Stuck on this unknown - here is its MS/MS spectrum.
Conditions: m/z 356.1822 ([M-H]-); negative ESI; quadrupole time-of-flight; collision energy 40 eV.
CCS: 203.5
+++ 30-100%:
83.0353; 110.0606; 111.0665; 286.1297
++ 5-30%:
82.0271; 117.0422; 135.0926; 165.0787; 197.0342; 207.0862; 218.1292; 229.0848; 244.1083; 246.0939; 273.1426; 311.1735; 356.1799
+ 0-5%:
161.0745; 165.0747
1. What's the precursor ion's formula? C17H22N7O2-
2. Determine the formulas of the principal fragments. 286.1297 C14H16N5O2-; 244.1083 C13H14N3O2-; 229.0848 C10H9N6O-; 165.0787 C7H9N4O-; 135.0926 C8H11N2-; 111.0665 C4H7N4-; 110.0606 C6H8NO-; 83.0353 C2H3N4-
3. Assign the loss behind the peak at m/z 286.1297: C3H6N2
4. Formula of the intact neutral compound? C17H23N7O2
5. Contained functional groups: amide, lactam, imidazole
6. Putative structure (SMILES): CCn1cnnc1NC(=O)C1CCC(=O)N(C2CC2)C1c1nccn1C
